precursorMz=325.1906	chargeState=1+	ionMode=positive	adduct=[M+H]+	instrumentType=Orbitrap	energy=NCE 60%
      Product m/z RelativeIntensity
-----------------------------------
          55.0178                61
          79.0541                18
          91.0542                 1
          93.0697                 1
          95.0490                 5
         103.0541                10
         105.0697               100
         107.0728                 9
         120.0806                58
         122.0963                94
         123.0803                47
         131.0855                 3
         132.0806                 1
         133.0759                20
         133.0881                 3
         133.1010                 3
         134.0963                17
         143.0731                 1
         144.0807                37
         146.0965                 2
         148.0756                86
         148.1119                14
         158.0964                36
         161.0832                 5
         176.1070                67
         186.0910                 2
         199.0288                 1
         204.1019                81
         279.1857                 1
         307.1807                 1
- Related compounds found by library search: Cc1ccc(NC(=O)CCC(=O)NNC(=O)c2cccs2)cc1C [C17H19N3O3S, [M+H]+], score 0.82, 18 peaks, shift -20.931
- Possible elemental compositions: C10H22F2N8O2 (-0.2 ppm), C12H28N4O4S (+0.6 ppm), C20H24N2O2 (-1.4 ppm), C13H21FN8O (+3.4 ppm), C15H27F3N2S (-4.3 ppm); 14 CHNOPSFCl formulas within 5 ppm
- Write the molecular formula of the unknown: C20H24N2O2
- Parent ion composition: C20H25N2O2+
- Annotated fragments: 204.1019 C12H14NO2+, 176.1070 C11H14NO+, 148.0756 C9H10NO+, 144.0807 C10H10N+, 122.0963 C8H12N+, 120.0806 C8H10N+, 105.0697 C8H9+, 55.0178 C3H3O+
- Detected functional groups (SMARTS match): amide, benzene ring
- Structure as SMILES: Cc1cc(C)cc(NC(=O)CCC(=O)Nc2cc(C)cc(C)c2)c1
